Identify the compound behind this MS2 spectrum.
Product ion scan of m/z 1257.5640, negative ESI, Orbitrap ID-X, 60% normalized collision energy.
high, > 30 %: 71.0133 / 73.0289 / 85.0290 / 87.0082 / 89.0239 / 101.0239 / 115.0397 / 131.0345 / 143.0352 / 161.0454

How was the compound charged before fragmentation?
[M+Cl]-
Molecular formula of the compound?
C58H94O27
What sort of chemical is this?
Lipids and lipid-like molecules / Prenol lipids
Output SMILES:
CC1OC(OC2C(OC(=O)C34CCC(C)(C)CC3C3=CCC5C6(C)CC(O)C(OC7OC(CO)C(O)C(O)C7O)C(C)(CO)C6CCC5(C)C3(C)CC4)OC(CO)C(O)C2O)C(O)C(OC2OCC(O)(CO)C2O)C1OC1OCC(O)C(O)C1O
